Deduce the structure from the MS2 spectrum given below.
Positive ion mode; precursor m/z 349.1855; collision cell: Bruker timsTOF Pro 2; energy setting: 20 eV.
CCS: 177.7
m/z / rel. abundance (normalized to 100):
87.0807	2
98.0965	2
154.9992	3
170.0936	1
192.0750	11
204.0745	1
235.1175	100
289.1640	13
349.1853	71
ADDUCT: [M+H]+
FORMULA: C15H23F3N4O2
SMILES: CCCC(OC)C(=O)N(C)Cc1nnc2n1CC(C(F)(F)F)CC2
